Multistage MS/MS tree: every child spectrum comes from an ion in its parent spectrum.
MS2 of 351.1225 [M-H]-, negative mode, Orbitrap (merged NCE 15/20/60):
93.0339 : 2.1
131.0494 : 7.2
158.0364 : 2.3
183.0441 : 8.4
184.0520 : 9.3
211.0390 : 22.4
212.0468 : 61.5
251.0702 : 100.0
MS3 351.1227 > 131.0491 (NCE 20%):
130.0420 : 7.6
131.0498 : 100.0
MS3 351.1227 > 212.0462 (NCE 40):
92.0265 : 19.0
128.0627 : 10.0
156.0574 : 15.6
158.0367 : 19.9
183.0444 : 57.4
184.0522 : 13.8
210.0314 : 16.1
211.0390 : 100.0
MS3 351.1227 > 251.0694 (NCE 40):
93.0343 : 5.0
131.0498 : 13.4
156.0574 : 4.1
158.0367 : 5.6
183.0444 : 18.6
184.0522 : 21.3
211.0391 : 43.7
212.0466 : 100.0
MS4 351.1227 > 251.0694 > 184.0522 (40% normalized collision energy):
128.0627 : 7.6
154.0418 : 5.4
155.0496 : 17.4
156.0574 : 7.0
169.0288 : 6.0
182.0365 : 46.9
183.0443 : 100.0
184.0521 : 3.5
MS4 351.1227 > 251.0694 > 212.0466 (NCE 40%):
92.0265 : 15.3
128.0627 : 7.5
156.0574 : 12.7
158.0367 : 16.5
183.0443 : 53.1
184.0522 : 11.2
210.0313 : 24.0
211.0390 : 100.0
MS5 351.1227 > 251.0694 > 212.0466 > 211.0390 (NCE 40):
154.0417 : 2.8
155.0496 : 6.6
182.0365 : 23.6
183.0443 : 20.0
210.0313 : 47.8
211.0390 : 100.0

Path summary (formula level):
C21H19O5- -(C8H11O2)-> C13H8O3-
C21H19O5- -(C5H8O2)-> C16H11O3- -(C4H3O)-> C12H8O2-
C21H19O5- -(C5H8O2)-> C16H11O3- -(C3H3)-> C13H8O3- -(H)-> C13H7O3-
Question: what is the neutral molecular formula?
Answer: C21H20O5
Question: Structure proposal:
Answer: C#CCOc1ccc(C(=O)c2ccc(OCCCCC(=O)O)cc2)cc1
